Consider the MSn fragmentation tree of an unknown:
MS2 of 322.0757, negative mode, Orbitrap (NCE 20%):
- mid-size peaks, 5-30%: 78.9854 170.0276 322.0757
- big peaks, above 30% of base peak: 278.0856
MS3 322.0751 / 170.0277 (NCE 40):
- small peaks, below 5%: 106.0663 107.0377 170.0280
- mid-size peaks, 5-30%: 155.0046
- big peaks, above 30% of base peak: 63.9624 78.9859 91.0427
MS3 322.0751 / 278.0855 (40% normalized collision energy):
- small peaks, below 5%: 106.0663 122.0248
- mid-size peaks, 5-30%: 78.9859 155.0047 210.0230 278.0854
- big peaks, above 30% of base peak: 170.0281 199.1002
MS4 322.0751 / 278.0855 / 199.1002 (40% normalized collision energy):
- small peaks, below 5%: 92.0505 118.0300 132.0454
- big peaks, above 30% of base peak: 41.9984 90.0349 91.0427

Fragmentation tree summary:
C15H16NO5S-, minus C8H8O3 gives C7H8NO2S-
C15H16NO5S-, minus CO2 gives C14H16NO3S-, minus CH3O2S gives C13H13NO-
So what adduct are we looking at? [M-H]-. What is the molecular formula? C15H17NO5S. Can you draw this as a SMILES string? CS(=O)(=O)c1cc(NC(=O)CC2C=CCC2)cc(C(=O)O)c1.
